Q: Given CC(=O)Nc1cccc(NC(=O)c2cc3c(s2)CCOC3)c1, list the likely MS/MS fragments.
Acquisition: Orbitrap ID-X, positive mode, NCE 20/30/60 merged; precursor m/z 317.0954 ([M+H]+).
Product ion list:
137.005,1.00; 177.066,0.76; 167.016,0.55; 245.074,0.39; 317.095,0.20; 141.037,0.17; 109.010,0.15; 111.026,0.14
